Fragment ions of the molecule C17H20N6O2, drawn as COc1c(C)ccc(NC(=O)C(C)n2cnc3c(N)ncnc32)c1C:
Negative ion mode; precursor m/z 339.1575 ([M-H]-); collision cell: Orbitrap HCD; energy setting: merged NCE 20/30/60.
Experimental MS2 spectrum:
134.0467:100 339.1579:54 107.0358:11 162.0553:6
